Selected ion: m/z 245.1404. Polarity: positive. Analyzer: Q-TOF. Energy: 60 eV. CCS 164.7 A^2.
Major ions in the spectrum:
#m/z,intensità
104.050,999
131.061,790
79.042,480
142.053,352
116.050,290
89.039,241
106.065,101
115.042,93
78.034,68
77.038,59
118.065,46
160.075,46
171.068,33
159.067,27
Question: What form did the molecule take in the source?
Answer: [M+H]+
Question: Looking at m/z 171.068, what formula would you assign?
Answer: C9H7N4+
Question: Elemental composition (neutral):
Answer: C13H16N4O
Question: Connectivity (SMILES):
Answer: CC(C)(C)C(=O)Nc1cc(-c2ccncc2)n[nH]1
